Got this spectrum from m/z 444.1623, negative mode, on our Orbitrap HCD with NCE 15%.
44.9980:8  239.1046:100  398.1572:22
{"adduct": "[M+HCOO]-", "neutral_mass": "399.1655", "candidate_formulas": "C23H23F2NO3 (-1.3 ppm), C18H32ClF2NS2 (+2.1 ppm), C16H23F2N7OS (-3.0 ppm), C18H21N7O4 (-3.5 ppm); 53 CHNOPSFCl formulas within 5 ppm", "formula": "C18H21N7O4", "fragments": "398.1572 C18H20N7O4-; 239.1046 C12H11N6-", "class": "Nucleosides, nucleotides, and analogues / Purine nucleosides", "name": "Ab-meca", "smiles": "C1(C(=O)NC)OC(n2cnc3c(NCc4ccc(N)cc4)ncnc32)C(O)C1O"}
